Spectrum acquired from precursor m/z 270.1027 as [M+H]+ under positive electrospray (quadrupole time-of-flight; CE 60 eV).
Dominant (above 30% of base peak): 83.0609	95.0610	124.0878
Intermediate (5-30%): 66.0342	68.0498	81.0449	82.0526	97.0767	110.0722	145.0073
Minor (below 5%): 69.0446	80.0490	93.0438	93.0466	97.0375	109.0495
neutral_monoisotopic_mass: 269.0946
Can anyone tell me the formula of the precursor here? C10H16N5O2S+
From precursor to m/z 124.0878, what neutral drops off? C4H6N2O2S
Which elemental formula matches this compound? C10H15N5O2S
Contained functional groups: sulfonamide, pyrazole
Propose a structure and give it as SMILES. Cc1[nH]ncc1S(=O)(=O)N(C)Cc1cnn(C)c1
